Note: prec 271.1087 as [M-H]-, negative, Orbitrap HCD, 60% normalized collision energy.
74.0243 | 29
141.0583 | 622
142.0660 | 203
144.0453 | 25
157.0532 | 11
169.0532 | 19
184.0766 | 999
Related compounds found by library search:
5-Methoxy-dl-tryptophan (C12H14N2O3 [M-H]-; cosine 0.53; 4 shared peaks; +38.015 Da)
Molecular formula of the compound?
C15H16N2O3
Anything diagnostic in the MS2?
74.0243 = glycinate
Name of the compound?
L-ANAP
Tentative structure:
CC(=O)c1ccc2cc(NCC(N)C(=O)O)ccc2c1
